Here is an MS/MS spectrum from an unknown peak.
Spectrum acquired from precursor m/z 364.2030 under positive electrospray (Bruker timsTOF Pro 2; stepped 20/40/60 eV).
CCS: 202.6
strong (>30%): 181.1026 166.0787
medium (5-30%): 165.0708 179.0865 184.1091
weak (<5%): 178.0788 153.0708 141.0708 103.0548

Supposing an [M+H]+ ion, M works out to 364.2030 - 1.0073 = 363.1957 Da.
My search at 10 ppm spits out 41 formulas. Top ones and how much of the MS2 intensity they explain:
C15H25N9S +1.0 ppm, 94%
C22H25N3O2 +2.9 ppm, 100%
C17H23F2N7 -7.1 ppm, 94%
C15H22FN9O +7.1 ppm, 94%
C27H25N -8.2 ppm, 94%
With C22H25N3O2, the peak at m/z 184.1091 becomes C8H14N3O2+; with C27H25N it stays unassigned.
With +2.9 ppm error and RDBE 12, C22H25N3O2 fits the fragments better than the alternatives.
Observed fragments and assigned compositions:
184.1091 C8H14N3O2+, loss of C14H12
181.1026 C14H13+, loss of C8H13N3O2
179.0865 C14H11+, loss of C8H15N3O2
166.0787 C13H10+, loss of C9H16N3O2
165.0708 C13H9+, loss of C9H17N3O2
Fragmentation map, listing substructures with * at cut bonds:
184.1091 *NC(=O)CCc1nnc(C(C)C)o1
181.1026 *C(C)c1ccc(-c2ccccc2)cc1
179.0865 *C(C)c1ccc(-c2ccccc2)cc1
166.0787 *C(*)c1ccc(-c2ccccc2)cc1
Everything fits CC(C)c1nnc(CCC(=O)NC(C)c2ccc(-c3ccccc3)cc2)o1, a C22H25N3O2 molecule.
